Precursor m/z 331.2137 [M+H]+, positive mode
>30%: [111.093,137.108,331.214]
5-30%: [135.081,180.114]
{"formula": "C18H26N4O2", "rdbe": "8", "smiles": "CCOc1ccccc1CNC(=O)NC(C)c1c(C)nn(C)c1C", "instrument": "Bruker timsTOF Pro 2", "collision_energy": "20 eV", "ccs": "180.5"}
